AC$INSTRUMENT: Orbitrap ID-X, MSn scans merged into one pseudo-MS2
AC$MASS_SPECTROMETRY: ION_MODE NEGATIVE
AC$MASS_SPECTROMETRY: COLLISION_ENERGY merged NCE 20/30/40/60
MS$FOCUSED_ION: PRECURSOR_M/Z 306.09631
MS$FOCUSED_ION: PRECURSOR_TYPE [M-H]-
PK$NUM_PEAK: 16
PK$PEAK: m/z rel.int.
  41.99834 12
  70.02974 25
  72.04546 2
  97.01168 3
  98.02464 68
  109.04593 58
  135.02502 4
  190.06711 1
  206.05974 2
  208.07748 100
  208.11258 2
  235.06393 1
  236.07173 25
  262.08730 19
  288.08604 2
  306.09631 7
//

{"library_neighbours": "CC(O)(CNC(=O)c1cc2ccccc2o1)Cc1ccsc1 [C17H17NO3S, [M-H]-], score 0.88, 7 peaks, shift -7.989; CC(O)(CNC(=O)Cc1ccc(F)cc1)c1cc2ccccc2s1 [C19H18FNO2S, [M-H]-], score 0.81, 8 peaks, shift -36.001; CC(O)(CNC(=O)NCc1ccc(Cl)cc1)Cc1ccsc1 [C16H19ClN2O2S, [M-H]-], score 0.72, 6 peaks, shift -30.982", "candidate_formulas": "C16H18FNO2S (-2.1 ppm), C7H20F2N5O2PS (-2.5 ppm), C9H15F2N7OS (+2.9 ppm), C11H21N3O3S2 (+3.8 ppm); 19 CHNOPSFCl formulas within 5 ppm", "formula": "C16H18FNO2S", "precursor_ion": "C16H17FNO2S-", "smiles": "CC(O)(CNC(=O)Cc1ccc(F)cc1)Cc1ccsc1"}
